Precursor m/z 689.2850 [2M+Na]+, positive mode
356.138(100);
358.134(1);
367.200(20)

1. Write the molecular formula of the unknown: C20H19N3O2
2. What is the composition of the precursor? C40H38N6NaO4+
3. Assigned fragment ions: 356.138 C20H19N3NaO2+
4. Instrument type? Bruker timsTOF Pro 2
5. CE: 20 eV
6. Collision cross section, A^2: 257.7
